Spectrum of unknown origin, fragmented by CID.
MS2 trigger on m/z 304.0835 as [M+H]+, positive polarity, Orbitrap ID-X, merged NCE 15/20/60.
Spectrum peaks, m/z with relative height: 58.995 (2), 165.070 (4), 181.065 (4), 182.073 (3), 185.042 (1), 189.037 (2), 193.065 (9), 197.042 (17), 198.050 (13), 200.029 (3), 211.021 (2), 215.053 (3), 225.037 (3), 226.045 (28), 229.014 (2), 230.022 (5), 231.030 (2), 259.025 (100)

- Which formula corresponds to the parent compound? C16H17NOS2
- Candidate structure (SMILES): Cc1sc(CN(C)C)c2c1C(=O)c1ccccc1CS2
